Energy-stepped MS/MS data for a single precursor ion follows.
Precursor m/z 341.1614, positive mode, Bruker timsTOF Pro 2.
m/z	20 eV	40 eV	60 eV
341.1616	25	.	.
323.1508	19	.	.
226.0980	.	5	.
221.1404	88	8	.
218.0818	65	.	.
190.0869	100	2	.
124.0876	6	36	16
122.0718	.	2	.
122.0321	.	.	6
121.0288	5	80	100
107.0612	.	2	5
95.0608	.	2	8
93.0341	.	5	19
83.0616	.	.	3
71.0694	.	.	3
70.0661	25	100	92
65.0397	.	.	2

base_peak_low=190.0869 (C11H12NO2+); base_peak_high=121.0288 (C7H5O2+)
1. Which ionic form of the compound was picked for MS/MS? [M+H]+
2. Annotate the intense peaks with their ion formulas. 323.1508 C18H19N4O2+; 221.1404 C11H17N4O+; 218.0818 C12H12NO3+; 190.0869 C11H12NO2+; 124.0876 C6H10N3+; 121.0288 C7H5O2+; 93.0341 C6H5O+; 70.0661 C4H8N+
3. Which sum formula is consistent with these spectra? C18H20N4O3
4. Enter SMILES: Cc1nccc(CNC(=O)C2CCCN2C(=O)c2ccccc2O)n1
